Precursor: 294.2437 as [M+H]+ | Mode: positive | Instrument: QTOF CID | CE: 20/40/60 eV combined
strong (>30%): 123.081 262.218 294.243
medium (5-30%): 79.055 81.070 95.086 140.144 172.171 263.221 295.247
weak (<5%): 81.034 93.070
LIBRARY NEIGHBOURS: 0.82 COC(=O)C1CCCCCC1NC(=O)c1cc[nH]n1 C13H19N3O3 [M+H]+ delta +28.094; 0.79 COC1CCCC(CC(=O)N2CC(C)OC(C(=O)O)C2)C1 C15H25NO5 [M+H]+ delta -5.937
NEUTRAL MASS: 293.2355
FORMULA: C18H31NO2
FRAGMENTS: 262.218 C17H28NO+; 123.081 C8H11O+; 95.086 C7H11+
NEUTRAL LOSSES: CH4O (methanol) to 262.218
SMILES: COCCC1(CNC(=O)C2C3CCCCC32)CCCCC1
